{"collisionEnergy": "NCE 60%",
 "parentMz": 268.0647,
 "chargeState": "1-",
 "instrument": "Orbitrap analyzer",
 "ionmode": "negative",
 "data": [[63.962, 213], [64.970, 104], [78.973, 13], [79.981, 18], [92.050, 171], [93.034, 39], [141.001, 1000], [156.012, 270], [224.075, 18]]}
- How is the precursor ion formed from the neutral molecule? [M-H]-
- Elemental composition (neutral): C12H15NO4S
- Which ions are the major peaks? 156.012 C6H6NO2S-, 141.001 C6H5O2S-, 93.034 C6H5O-, 92.050 C6H6N-, 64.970 HO2S-, 63.962 O2S-
- Predicted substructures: carboxylic acid, sulfonamide, benzene ring, piperidine
- SMILES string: S(=O)(=O)(c1ccccc1)N1CCCC(C(=O)O)C1
